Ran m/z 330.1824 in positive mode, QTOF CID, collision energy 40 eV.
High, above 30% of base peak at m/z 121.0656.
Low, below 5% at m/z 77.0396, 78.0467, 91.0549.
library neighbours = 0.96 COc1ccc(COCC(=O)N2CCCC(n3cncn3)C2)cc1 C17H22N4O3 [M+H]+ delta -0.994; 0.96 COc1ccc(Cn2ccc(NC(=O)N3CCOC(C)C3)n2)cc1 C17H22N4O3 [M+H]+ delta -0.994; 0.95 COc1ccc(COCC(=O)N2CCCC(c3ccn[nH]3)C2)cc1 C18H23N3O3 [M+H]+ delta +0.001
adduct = [M+H]+
candidate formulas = C16H28NO4P (-1.4 ppm), C17H28ClNO3 (-2.0 ppm), C18H23N3O3 (+3.6 ppm), C15H25ClFN5 (-9.5 ppm); 34 CHNOPSFCl formulas within 10 ppm
formula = C18H23N3O3
fragments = 121.0656 C8H9O+
groups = amide, alcohol, methoxy, benzene ring, pyrazole
smiles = COc1ccc(Cn2ccc(NC(=O)C3(O)CCCCC3)n2)cc1
